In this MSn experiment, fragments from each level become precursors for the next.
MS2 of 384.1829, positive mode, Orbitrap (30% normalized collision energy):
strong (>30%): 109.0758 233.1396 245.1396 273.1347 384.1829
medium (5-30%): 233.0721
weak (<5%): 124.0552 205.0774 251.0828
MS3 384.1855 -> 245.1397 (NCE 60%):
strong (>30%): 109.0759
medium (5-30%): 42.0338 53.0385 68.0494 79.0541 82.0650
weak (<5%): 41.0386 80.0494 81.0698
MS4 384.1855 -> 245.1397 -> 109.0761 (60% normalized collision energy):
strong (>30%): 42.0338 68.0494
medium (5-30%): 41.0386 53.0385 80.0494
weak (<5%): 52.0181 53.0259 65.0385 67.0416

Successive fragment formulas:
C20H23FN5O2+ -(C7H6FNO)-> C13H17N4O+ -(C7H8N2O)-> C6H9N2+
1. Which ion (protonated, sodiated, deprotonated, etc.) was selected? [M+H]+
2. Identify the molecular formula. C20H22FN5O2
3. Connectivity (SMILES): CCCc1cc(=O)n(CC(=O)Nc2cccc(F)c2)c(-n2nc(C)cc2C)n1
